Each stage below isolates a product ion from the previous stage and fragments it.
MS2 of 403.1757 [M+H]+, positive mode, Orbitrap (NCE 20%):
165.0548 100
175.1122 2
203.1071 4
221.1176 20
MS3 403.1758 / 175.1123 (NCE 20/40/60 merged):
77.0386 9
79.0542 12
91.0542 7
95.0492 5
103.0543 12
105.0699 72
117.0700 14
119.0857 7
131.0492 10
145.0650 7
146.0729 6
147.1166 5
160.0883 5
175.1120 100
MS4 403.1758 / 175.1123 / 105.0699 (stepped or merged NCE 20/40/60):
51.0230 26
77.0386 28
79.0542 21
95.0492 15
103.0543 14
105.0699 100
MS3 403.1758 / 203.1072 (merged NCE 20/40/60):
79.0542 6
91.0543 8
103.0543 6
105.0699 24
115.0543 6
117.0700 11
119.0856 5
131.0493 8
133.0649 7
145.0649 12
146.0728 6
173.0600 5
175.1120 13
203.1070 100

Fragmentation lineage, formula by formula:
C22H27O7+, minus C10H12O6 gives C12H15O+, minus C4H6O gives C8H9+
C22H27O7+, minus C9H12O5 gives C13H15O2+
Question: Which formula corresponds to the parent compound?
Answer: C22H26O7
Question: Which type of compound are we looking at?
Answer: Organoheterocyclic compounds > Azaphilones
Question: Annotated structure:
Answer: CCCC1=CC2=C(CO1)C(=O)C(C)(O)C(OC(=O)c1c(C)cc(OC)cc1O)C2
